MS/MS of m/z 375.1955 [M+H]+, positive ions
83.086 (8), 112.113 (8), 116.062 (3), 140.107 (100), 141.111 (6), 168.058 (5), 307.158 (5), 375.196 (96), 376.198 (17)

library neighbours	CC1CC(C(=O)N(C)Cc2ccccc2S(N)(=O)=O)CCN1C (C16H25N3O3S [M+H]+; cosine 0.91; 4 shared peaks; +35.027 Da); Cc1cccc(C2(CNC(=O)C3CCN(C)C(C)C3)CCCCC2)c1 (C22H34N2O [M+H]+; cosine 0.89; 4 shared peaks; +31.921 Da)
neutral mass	374.1873
candidate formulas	C12H25F3N6O4 (-1.9 ppm), C20H27ClN4O (+2.4 ppm), C22H27FO4 (-3.0 ppm), C12H31ClN6O3S (+4.1 ppm); 72 CHNOPSFCl formulas within 10 ppm
formula	C20H27ClN4O
fragments	140.107 C8H14NO+; 112.113 C7H14N+; 83.086 C6H11+
smiles	CC(NC(=O)C1CCN(C)C(C)C1)C(c1ccccc1Cl)n1cccn1
instrument	Bruker timsTOF Pro 2
collision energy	20/40/60 eV combined
ccs	187.5
